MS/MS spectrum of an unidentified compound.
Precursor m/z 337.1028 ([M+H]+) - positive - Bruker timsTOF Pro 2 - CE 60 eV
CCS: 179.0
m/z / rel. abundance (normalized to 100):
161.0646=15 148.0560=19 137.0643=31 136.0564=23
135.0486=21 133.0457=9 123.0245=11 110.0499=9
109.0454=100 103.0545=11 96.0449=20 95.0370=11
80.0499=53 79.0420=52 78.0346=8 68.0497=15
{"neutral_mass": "336.0944", "precursor_ion": "C16H18FN2O3S+", "fragments": "109.0454 C7H6F+, 80.0499 C5H6N+, 79.0420 C5H5N+", "diagnostic_ions": "109.0454 = fluorobenzyl", "formula": "C16H17FN2O3S", "rdbe": "9", "groups": "sulfonamide, benzene ring, pyridine, morpholine, aryl fluoride", "smiles": "CC1CN(S(=O)(=O)c2cccnc2)CC(c2ccc(F)cc2)O1", "name": "2-(4-fluorophenyl)-6-methyl-4-(pyridine-3-sulfonyl)morpholine"}
